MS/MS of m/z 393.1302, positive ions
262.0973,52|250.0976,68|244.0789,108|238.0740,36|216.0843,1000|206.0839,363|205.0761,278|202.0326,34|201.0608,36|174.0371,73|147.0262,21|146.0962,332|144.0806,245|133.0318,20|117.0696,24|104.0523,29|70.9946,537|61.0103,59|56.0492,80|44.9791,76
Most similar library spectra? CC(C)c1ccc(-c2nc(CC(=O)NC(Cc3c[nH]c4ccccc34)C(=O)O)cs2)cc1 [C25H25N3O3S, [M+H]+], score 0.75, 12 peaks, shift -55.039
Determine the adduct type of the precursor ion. [M+H]+
What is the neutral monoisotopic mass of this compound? 392.1228
Formulas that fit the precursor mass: C19H24N2O3S2 (+0.2 ppm), C11H26ClFN6O2S2 (-0.5 ppm), C11H17F5N6O4 (-0.6 ppm), C21H25ClO3S (+4.2 ppm); 82 CHNOPSFCl formulas within 5 ppm
Empirical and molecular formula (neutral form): C19H24N2O3S2
Instrument: Orbitrap ID-X
CE: 60% (normalized)
